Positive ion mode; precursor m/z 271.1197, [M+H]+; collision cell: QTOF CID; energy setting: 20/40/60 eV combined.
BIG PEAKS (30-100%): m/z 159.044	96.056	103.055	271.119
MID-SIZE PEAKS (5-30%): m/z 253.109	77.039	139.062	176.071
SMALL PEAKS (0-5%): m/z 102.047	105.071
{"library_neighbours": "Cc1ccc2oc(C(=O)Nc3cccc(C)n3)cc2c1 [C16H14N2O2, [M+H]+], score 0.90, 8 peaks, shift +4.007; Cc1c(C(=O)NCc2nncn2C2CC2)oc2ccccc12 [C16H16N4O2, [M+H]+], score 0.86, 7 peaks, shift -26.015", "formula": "C14H14N4O2", "fragments": "253.109 C14H13N4O+; 159.044 C10H7O2+; 103.055 C8H7+; 96.056 C4H6N3+; 77.039 C6H5+", "smiles": "Cc1ccc2oc(C(=O)NCCc3nnc[nH]3)cc2c1"}
